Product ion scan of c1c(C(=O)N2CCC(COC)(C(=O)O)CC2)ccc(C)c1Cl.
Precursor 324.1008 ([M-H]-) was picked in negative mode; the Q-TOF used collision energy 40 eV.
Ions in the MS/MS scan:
mz	94.0652	122.0595	125.0154	168.0221	212.1083	248.0840
RA	4	3	4	17	8	100
label	C6H8N-	C7H8NO-	C7H6Cl-	C8H7ClNO-	C14H14NO-	C14H15ClNO-
